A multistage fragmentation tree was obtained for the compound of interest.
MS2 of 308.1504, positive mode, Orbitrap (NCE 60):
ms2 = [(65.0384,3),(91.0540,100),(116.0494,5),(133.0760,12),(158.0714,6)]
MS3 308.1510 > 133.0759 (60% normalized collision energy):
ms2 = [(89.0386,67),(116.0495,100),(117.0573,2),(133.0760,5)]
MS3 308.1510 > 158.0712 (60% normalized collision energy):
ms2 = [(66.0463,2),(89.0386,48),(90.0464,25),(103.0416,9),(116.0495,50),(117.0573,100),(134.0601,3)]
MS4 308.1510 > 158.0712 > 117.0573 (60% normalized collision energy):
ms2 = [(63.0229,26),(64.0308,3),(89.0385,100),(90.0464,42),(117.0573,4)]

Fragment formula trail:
C17H18N5O+ -(C8H10N2O)-> C9H8N3+ -(CHN2)-> C8H7N+
ADDUCT: [M+H]+
FORMULA: C17H17N5O
NAME: Ogerin
SMILES: Nc1nc(NCc2ccccc2)nc(-c2ccccc2CO)n1
